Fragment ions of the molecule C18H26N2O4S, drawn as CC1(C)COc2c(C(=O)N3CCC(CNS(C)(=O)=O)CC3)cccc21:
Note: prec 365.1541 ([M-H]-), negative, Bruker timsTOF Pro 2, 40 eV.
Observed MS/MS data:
63.963  3, 64.970  3, 78.974  8, 91.981  4, 93.997  100, 147.081  70,
365.156  47
CCS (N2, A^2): 189.5
